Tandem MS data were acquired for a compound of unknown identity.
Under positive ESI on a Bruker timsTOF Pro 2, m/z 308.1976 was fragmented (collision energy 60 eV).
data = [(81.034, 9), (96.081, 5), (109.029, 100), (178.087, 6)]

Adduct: [M+H]+
Formula: C16H25N3O3
Smiles: CCCNC(=O)CN1CCC(NC(=O)c2coc(C)c2)CC1
